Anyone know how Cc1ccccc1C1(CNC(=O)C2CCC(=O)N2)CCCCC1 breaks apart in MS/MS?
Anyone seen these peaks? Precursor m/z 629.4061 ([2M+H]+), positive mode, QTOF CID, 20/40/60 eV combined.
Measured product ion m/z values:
315.2073 (rel. int. 100) <C19H27N2O2+>; 129.0669 (rel. int. 17) <C5H9N2O2+>; 223.1442 (rel. int. 14) <C12H19N2O2+>; 105.0703 (rel. int. 11) <C8H9+>; 84.0450 (rel. int. 7) <C4H6NO+>; 112.1122 (rel. int. 5) <C7H14N+>; 95.0865 (rel. int. 5) <C7H11+>
CCS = 251.0
